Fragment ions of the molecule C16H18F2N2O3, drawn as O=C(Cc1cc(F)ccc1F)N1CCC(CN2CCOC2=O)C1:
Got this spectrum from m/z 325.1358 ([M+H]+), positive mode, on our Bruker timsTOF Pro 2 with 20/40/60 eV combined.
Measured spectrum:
30-100%: 325.136 [C16H19F2N2O3+]; 171.113 [C8H15N2O2+]; 127.036 [C7H5F2+]. 5-30%: 154.086 [C8H12NO2+]; 142.087 [C7H12NO2+]; 100.040 [C4H6NO2+]; 84.081 [C5H10N+]; 82.066 [C5H8N+]. 0-5%: 101.020.
